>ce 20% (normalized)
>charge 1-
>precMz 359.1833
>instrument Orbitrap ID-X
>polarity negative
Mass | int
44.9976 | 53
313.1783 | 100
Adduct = [M+HCOO]-
Formula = C16H22N6O
Smiles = O=C(NCCNc1ccc(-n2cccn2)nn1)C1CCCCC1
